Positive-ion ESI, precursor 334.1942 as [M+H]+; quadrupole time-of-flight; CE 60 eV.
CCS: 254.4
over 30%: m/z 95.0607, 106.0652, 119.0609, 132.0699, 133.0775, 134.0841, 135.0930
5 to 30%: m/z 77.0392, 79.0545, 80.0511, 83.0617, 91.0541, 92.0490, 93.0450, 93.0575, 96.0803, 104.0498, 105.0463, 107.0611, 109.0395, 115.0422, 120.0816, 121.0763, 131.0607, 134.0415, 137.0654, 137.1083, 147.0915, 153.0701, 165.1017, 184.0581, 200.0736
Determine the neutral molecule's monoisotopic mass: 333.1853. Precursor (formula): C18H25FN3O2+. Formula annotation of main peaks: 147.0915 C9H11N2+; 134.0841 C8H10N2+; 131.0607 C8H7N2+; 119.0609 C7H7N2+; 106.0652 C7H8N+; 95.0607 C5H7N2+; 91.0541 C7H7+; 79.0545 C6H7+. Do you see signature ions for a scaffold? 91.0541 = benzyl/tropylium. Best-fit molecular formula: C18H24FN3O2. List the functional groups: methoxy, secondary amine, benzene ring, pyrazole, aryl fluoride. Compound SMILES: COc1ccc(CCNCC2CCOC2c2cnn(C)c2)cc1F.
